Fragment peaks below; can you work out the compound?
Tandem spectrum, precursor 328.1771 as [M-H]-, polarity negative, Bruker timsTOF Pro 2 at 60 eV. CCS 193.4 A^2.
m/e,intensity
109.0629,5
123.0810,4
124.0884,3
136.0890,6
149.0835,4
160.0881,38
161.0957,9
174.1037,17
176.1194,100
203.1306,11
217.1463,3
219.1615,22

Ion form [M-H]-; neutral M computed as 328.1771 + 1.0073 = 329.1844.
Accurate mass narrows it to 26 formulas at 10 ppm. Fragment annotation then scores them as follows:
C12H24ClN9 +0.2 ppm, 100%
C17H23N5O2 -2.4 ppm, 100%
C15H22F3N5 +5.0 ppm, 100%
C12H23N7O4 +9.8 ppm, 100%
C17H23N5O2 or C12H24ClN9? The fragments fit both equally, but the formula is C17H23N5O2 (-2.4 ppm, RDBE 9).
Identify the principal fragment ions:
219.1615 C12H19N4-, loss of C5H3NO2
203.1306 C11H15N4-, loss of C6H7NO2
176.1194 C10H14N3-, loss of C7H8N2O2
174.1037 C10H12N3-, loss of C7H10N2O2
160.0881 C9H10N3-, loss of C8H12N2O2
136.0890 C7H10N3-, loss of C10H12N2O2
123.0810 C8H11O-, loss of C9H11N5O
Parts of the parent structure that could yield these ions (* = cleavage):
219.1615 *N1CC(c2nc(C(C)C)n[nH]2)C(C2CC2)C1
176.1194 *C(c1nc(C(C)C)n[nH]1)C(*)C1CC1
174.1037 *C(c1nc(C(C)C)n[nH]1)C(*)C1CC1
136.0890 *CC(*)c1nc(C(C)C)n[nH]1
Identified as CC(C)c1n[nH]c(C2CN(C(=O)Cc3ccon3)CC2C2CC2)n1 (molecular formula C17H23N5O2).
